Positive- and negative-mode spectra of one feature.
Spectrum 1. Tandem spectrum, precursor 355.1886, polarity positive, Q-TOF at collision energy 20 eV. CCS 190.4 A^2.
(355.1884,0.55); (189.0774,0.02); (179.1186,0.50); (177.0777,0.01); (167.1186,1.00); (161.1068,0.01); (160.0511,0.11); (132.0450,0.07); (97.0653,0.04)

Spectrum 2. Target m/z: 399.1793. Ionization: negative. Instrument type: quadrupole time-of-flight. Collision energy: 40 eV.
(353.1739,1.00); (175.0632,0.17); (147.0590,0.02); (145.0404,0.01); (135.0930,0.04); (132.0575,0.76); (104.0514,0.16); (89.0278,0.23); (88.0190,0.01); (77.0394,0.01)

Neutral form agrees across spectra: 354.1813 from 355.1886 as [M+H]+; 354.1811 from 399.1793 as [M+HCOO]-.
Formula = C18H22N6O2
Fragments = from the [M+HCOO]- precursor, 353.1739 C18H21N6O2-; 175.0632 C8H7N4O-; 132.0575 C7H6N3-; 104.0514 C7H6N-; 89.0278 C6H3N-
Smiles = Cn1nccc1C1OCCCC1CNC(=O)c1ccc2nnn(C)c2c1
